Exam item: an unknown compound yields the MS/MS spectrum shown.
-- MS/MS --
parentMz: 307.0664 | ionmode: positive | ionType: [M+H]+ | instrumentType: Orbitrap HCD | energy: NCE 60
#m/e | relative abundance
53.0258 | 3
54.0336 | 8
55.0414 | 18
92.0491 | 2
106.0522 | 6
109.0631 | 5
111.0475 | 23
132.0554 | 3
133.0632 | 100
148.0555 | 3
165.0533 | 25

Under [M+H]+, neutral M equals 307.0664 - 1.0073 = 306.0591 Da.
Of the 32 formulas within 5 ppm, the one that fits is C13H11FN4O2S (+1.5 ppm, RDBE 10).
Fragment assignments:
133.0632 C7H7N3+, loss of C6H5FNO2S
132.0554 C7H6N3+, loss of C6H6FNO2S
Best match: Cc1nnc2ccc(S(=O)(=O)Nc3ccc(F)cc3)cn12 [C13H11FN4O2S]
Some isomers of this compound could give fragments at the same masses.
